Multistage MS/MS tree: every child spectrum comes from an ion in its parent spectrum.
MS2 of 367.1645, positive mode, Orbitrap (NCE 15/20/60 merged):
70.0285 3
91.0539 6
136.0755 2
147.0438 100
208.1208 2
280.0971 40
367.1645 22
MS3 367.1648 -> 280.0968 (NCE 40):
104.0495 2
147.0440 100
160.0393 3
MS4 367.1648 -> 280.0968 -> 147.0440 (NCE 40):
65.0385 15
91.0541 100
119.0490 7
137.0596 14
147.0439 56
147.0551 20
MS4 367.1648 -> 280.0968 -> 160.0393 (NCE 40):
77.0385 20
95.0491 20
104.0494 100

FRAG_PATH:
C21H23N2O4+ -(C4H9NO)-> C17H14NO3+ -(C8H7NO)-> C9H7O2+
C21H23N2O4+ -(C4H9NO)-> C17H14NO3+ -(C8H8O)-> C9H6NO2+
{"adduct": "[M+H]+", "formula": "C21H22N2O4", "smiles": "Cc1c(NC(=O)c2ccc3c(c2)CCO3)cccc1C(=O)N1CCOCC1"}
